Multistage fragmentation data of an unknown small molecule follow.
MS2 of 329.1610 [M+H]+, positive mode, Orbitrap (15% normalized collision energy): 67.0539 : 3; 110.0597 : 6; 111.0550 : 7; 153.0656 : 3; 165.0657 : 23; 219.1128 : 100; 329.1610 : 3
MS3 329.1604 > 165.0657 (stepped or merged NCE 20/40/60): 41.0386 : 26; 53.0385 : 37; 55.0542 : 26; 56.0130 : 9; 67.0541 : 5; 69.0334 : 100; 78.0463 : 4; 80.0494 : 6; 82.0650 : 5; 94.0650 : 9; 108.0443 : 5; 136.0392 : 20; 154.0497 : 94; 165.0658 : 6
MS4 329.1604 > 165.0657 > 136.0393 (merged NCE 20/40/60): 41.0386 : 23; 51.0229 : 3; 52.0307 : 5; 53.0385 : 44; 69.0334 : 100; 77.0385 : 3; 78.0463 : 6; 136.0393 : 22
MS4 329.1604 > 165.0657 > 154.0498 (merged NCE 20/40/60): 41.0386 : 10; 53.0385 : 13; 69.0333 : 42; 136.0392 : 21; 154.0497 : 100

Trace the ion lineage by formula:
C17H21N4O3+ -(C9H12N2O)-> C8H9N2O2+ -(CH3N)-> C7H6NO2+
FORMULA	C17H20N4O3
SMILES	C1(Oc2ccc(C)nn2)CCN(C(=O)c2cc(C3CC3)on2)CC1
